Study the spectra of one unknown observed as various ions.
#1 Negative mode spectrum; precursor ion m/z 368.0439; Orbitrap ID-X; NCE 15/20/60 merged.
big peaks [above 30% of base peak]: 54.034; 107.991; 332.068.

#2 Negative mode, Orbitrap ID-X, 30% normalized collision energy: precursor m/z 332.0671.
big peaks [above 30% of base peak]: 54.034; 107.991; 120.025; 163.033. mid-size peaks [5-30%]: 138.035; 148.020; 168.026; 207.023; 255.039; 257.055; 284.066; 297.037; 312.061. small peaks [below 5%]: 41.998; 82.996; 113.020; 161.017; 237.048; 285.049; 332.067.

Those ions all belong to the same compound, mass 333.0745 from 368.0439 as [M+Cl]-; 333.0744 from 332.0671 as [M-H]-.
Q: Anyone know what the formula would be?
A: C16H13F2N3OS
Q: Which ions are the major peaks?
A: from the [M+Cl]- precursor, 332.068 C16H12F2N3OS-
Q: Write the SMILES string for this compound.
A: c1ccc(-c2cc(C(=O)NCc3ccc(F)cc3F)n(C)n2)s1
